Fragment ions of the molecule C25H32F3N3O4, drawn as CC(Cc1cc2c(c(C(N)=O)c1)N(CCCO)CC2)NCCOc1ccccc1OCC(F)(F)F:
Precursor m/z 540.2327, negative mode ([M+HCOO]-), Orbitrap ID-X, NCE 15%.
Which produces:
30-100%: 44.9977 | 5-30%: 494.2258 | 0-5%: 434.2078 474.2210 454.2131
